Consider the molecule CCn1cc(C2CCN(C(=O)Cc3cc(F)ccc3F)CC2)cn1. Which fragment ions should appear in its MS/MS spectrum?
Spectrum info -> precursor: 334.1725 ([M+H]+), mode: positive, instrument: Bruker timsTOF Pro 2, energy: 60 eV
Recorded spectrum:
FAINT, <5%: 81.046 / 82.066 / 95.061 / 97.077 / 101.020 / 107.029 / 109.076. MODERATE, 5-30%: 84.081 / 123.092. INTENSE, >30%: 127.036.
